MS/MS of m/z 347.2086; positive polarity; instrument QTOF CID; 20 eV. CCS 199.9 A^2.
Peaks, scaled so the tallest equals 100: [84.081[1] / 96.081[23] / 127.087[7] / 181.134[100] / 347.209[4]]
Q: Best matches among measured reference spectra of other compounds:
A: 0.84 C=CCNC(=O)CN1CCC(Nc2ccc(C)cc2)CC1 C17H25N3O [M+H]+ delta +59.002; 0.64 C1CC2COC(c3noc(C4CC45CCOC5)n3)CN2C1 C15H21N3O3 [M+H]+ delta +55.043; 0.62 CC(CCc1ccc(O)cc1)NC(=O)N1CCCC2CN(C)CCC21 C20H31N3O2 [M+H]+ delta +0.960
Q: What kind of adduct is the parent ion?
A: [M+H]+
Q: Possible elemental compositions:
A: C18H26N4O3 (+2.4 ppm), C13H27ClN8O (+4.9 ppm), C18H29ClF2N2 (+7.5 ppm); 26 CHNOPSFCl formulas within 10 ppm
Q: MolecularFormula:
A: C18H26N4O3
Q: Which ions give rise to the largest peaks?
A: 181.134 C10H17N2O+, 127.087 C6H11N2O+, 96.081 C6H10N+
Q: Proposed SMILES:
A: C=CCNC(=O)CN1CCC(Oc2ccc(C(=O)N(C)C)cn2)CC1
Q: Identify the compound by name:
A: N,N-dimethyl-6-[(1-{[(prop-2-en-1-yl)carbamoyl]methyl}piperidin-4-yl)oxy]pyridine-3-carboxamide
